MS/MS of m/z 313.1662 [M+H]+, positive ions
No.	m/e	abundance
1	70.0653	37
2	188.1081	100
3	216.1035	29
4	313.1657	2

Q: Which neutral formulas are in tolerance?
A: C9H22ClFN8O (0.0 ppm), C17H20N4O2 (+1.0 ppm), C12H21ClN8 (+3.7 ppm), C10H17FN10O (+5.9 ppm), C14H24N4O2S (-9.8 ppm); 31 CHNOPSFCl formulas within 10 ppm
Q: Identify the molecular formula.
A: C17H20N4O2
Q: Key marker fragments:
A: 70.0653 = pyrrolinium (proline/pyrrolidine immonium)
Q: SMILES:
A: Cc1cc(NC(=O)C2CCCN2C(=O)Cc2ccccc2)[nH]n1
Q: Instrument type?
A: Bruker timsTOF Pro 2
Q: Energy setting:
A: 20 eV
Q: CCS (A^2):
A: 176.7
